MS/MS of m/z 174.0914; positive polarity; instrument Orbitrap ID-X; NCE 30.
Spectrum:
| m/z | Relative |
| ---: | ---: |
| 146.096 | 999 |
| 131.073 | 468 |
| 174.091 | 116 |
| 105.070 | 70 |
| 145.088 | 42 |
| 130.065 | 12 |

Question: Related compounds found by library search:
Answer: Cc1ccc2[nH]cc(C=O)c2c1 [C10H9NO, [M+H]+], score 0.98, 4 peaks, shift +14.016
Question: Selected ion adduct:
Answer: [M+H]+
Question: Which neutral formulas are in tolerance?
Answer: C11H11NO (+0.3 ppm)
Question: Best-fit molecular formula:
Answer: C11H11NO
Question: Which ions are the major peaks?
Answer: 146.096 C10H12N+, 145.088 C10H11N+, 131.073 C9H9N+
Question: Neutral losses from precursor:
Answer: CO (carbon monoxide) to 146.096
Question: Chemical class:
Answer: Organoheterocyclic compounds > Indoles and derivatives
Question: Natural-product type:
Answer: Alkaloids / Tryptophan alkaloids / Simple indole alkaloids
Question: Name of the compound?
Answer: 1,7-dimethyl-1H-indole-3-carbaldehyde
Question: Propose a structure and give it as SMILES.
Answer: Cc1cccc2c(C=O)cn(C)c12
